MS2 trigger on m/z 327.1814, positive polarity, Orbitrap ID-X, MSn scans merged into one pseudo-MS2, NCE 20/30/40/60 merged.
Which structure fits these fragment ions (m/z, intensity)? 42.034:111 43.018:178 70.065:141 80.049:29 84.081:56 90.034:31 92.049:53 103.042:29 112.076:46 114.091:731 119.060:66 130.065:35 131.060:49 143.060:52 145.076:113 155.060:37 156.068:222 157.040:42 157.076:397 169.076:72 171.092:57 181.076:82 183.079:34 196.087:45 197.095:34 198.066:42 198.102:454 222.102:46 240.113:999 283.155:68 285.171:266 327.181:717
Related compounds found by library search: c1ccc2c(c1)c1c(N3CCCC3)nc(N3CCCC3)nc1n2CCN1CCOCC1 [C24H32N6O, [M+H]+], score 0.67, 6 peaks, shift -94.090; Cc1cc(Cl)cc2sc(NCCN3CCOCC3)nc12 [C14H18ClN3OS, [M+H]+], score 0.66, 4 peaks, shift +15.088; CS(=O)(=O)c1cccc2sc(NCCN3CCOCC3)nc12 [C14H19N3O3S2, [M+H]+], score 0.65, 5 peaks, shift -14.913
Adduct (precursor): [M+H]+
Formula: C18H22N4O2
State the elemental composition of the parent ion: C18H23N4O2+
Deduced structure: CC(=O)c1c(C)nn2c3ccccc3n(CCN3CCOCC3)c12
